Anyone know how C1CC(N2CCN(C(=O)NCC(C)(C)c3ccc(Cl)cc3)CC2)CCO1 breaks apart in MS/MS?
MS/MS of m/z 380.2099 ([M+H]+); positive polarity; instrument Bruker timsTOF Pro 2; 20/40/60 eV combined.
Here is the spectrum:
intense [above 30% of base peak]: m/z 171.1501 [C9H19N2O+]
moderate [5-30%]: m/z 380.2101 [C20H31ClN3O2+]; 99.0923 [C5H11N2+]; 87.0926 [C4H11N2+]
faint [below 5%]: m/z 125.0159 [C7H6Cl+]
Collision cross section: 183.3
